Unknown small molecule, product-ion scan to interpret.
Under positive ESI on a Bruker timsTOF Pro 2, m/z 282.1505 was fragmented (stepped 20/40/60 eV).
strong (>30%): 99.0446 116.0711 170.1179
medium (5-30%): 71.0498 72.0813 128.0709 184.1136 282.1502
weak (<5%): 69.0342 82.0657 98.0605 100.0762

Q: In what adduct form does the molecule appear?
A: [M+H]+
Q: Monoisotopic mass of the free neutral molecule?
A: 281.1427
Q: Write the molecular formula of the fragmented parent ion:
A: C15H21FNO3+
Q: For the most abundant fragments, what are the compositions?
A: 170.1179 C9H16NO2+, 116.0711 C5H10NO2+, 99.0446 C5H7O2+
Q: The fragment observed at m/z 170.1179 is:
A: C9H16NO2+
Q: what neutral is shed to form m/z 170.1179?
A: C6H5FO
Q: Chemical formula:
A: C15H20FNO3
Q: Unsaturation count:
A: 6
Q: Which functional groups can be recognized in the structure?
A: amide; benzene ring; aryl fluoride
Q: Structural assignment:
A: c1cccc(F)c1OC(CC)CNC(=O)C1CCOC1
Q: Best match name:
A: N-[2-(2-fluorophenoxy)butyl]oxolane-3-carboxamide
